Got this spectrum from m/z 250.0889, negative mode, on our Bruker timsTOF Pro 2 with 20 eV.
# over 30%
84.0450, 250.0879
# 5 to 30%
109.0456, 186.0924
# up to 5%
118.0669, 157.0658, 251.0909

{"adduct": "[M-H]-", "formula": "C13H14FNO3", "smiles": "O=C(O)C1(C(=O)NCCc2ccccc2F)CC1"}
